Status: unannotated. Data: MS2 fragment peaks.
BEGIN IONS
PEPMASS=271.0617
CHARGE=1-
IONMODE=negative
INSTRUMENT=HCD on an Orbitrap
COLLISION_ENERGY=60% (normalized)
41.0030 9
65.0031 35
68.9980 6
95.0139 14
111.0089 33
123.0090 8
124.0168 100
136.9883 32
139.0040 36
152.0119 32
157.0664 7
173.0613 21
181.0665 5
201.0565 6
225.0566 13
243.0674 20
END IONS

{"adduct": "[M-H]-", "neutral_mass": "272.0685", "formula": "C15H12O5", "name": "(2S)-dihydrobaicalein", "smiles": "O=C1CC(c2ccccc2)Oc2cc(O)c(O)c(O)c21", "main_genus": "Scutellaria"}
